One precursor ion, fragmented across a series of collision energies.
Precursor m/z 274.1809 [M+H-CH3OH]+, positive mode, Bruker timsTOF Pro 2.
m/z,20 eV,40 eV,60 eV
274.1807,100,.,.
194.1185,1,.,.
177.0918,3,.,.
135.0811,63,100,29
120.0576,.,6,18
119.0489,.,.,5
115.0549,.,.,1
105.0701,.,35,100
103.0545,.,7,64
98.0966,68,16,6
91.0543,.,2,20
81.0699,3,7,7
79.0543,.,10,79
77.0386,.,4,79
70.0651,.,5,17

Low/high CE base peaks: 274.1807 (C17H24NO2+) / 105.0701 (C8H9+).
Major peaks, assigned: 135.0811 C9H11O+; 120.0576 C8H8O+; 105.0701 C8H9+; 103.0545 C8H7+; 98.0966 C6H12N+; 91.0543 C7H7+; 79.0543 C6H7+; 77.0386 C6H5+
Proposed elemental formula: C18H27NO3
Deduced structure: COc1ccccc1C(C)CC(=O)NC(C)C1(OC)CCC1
